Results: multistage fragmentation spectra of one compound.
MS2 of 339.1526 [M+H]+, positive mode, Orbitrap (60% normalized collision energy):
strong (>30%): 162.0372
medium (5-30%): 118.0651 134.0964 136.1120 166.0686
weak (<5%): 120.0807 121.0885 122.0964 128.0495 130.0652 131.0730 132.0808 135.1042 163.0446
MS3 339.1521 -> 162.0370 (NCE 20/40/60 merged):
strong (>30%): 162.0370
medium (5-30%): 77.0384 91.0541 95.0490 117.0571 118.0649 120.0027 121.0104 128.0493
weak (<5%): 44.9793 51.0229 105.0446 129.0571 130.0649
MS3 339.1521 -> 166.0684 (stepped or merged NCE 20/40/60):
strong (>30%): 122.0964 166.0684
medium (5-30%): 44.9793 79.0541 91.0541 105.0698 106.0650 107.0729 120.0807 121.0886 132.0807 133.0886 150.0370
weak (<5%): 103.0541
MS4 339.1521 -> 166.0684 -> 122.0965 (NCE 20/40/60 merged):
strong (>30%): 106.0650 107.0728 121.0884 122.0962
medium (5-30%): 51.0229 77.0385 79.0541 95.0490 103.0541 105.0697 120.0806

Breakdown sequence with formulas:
C20H23N2OS+ -(C11H15NO)-> C9H8NS+
C20H23N2OS+ -(C11H11NO)-> C9H12NS+ -(CS)-> C8H12N+
Which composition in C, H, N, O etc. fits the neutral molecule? C20H22N2OS
In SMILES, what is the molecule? Cc1cc(C)c(NC(=O)CSc2cn(C)c3ccccc23)c(C)c1
